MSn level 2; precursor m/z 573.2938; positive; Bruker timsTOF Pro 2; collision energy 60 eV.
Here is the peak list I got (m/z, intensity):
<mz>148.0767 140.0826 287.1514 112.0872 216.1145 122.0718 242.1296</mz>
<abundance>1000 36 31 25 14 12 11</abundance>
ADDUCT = [2M+H]+
FORMULA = C15H18N4O2
PRECURSOR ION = C30H37N8O4+
SMILES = Cc1c(NC(=O)C2NCCOc3ccccc32)cnn1C
